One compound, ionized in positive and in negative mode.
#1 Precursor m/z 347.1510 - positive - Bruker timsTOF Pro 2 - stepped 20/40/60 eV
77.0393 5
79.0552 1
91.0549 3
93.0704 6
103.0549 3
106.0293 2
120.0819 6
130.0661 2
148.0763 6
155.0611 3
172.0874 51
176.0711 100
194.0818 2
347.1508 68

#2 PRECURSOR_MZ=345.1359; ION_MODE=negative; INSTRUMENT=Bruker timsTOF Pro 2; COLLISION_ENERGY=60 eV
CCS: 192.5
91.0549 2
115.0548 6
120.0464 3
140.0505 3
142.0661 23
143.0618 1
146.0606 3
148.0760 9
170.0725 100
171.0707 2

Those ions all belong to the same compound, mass 346.1437 from 347.1510 as [M+H]+; 346.1432 from 345.1359 as [M-H]-.
formula	C20H18N4O2
fragments	from the [M+H]+ precursor, 176.0711 C10H10NO2+; 172.0874 C10H10N3+; 148.0763 C9H10NO+; 120.0819 C8H10N+; 77.0393 C6H5+
smiles	O=C(Nc1ccc(-c2ccccc2)nn1)c1cc2c([nH]c1=O)CCCC2
